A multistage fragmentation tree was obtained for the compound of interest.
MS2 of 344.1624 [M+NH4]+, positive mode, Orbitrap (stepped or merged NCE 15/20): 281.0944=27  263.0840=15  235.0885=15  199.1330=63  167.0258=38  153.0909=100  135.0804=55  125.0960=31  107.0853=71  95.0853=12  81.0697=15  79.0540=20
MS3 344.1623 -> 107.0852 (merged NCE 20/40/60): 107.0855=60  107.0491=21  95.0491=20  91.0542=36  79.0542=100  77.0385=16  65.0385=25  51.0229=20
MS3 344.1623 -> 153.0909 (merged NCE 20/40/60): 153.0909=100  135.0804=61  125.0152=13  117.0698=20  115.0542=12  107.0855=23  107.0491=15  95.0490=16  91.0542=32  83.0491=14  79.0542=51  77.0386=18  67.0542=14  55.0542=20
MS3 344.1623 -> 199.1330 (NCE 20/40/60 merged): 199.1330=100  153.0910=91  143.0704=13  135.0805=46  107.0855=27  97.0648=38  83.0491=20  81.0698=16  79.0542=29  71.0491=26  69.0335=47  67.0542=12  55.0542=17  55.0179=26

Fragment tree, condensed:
C17H27ClNO4+ -(C9H16ClNO4)-> C8H11+
C17H27ClNO4+ -(C8H14ClNO2)-> C9H13O2+
C17H27ClNO4+ -(C6H8ClNO)-> C11H19O3+
Formula	C17H23ClO4
Smiles	CCOC(=O)C1(CCCCCCOc2ccc(Cl)cc2)CO1
Name	Etomoxir
